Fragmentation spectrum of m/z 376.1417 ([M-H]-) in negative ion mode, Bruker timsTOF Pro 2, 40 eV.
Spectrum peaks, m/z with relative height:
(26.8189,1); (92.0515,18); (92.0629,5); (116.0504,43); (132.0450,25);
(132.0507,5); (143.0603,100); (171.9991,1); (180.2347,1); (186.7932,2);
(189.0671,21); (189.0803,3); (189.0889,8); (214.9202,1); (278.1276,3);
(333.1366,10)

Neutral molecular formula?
C20H19N5O3
Please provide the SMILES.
n1(-c2ccccc2)nc(C(=O)Nc2cc(C(=O)NC)ccc2C)cc1C(N)=O
